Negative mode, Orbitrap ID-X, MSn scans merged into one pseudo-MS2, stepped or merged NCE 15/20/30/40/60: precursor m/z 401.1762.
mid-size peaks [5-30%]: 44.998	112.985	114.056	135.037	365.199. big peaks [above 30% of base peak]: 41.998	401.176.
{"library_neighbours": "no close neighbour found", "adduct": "[M+Cl]-", "neutral_mass": "366.2067", "candidate_formulas": "C18H27FN4O3 (+0.2 ppm), C21H26N4O2 (+3.3 ppm), C13H31ClN8S (-3.5 ppm), C13H27F5N4O2 (+3.8 ppm), C17H32ClFN2O3 (-4.8 ppm); 20 CHNOPSFCl formulas within 5 ppm", "formula": "C18H27FN4O3", "precursor_ion": "C18H27ClFN4O3-", "neutral_losses": "ClH (hydrogen chloride) to 365.199", "smiles": "C(C)(=O)N1CCCN(c2ccc(F)cc2NC(=O)NC(C)(C)CO)CC1"}
